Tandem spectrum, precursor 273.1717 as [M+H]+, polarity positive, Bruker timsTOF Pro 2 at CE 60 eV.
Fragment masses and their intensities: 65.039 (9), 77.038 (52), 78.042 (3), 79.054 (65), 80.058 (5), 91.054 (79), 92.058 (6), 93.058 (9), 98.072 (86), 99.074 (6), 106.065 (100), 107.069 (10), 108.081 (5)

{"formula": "C15H20N4O", "smiles": "n1c(C)nn(C(C)CC(=O)Nc2ccc(C)cc2)c1C"}
